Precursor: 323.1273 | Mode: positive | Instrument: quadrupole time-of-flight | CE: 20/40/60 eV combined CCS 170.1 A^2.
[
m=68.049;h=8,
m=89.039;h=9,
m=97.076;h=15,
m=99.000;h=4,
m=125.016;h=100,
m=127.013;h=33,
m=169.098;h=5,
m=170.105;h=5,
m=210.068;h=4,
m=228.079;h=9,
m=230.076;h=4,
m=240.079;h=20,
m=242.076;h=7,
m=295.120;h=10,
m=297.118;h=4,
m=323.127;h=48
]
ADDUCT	[M+H]+
FORMULA	C15H19ClN4O2
FRAGMENTS	240.079 C12H15ClNO2+, 228.079 C11H15ClNO2+, 210.068 C11H13ClNO+, 125.016 C7H6Cl+, 89.039 C7H5+, 68.049 C4H6N+
GROUPS	carboxylic acid; tertiary amine; benzene ring; aryl chloride
SMILES	Cn1cc(CN(CCCC(=O)O)Cc2ccccc2Cl)nn1
NAME	4-{[(2-chlorophenyl)methyl][(1-methyl-1H-1,2,3-triazol-4-yl)methyl]amino}butanoic acid
